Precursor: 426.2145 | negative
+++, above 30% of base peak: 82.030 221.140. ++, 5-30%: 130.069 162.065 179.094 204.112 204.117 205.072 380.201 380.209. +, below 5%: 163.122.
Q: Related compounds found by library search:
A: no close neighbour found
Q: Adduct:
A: [M+HCOO]-
Q: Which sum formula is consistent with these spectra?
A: C21H27N5O2
Q: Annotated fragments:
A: 380.209 C21H26N5O2-, 204.117 C11H14N3O-, 179.094 C8H11N4O-, 130.069 C9H8N-, 82.030 C4H4NO-
Q: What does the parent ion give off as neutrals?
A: CH2O2 (formic acid from the adduct) to 380.209
Q: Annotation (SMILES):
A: CC1c2ccccc2CN1C(=O)NC1CCC(=O)NC1c1ccnn1C(C)C
Q: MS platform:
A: Bruker timsTOF Pro 2
Q: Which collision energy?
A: 40 eV
Q: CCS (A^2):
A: 202.7
